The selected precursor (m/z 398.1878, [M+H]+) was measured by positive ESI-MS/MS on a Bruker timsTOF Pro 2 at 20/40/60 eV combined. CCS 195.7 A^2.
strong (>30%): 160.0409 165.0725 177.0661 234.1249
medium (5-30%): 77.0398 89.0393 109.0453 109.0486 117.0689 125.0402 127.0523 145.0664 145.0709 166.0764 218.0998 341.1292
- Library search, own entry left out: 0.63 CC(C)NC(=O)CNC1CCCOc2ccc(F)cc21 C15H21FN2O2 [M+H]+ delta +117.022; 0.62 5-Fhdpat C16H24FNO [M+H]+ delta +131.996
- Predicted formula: C22H24FN3O3
- Formula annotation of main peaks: 177.0661 C9H9N2O2+; 165.0725 C10H10FO+; 125.0402 C7H6FO+; 117.0689 C9H9+; 109.0453 C7H6F+
- What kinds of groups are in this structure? amide, urea, benzene ring, aryl fluoride
- Structure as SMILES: O=C(NCc1cccc(C(=O)NC2CC2)c1)NC1CCCOc2c(F)cccc21
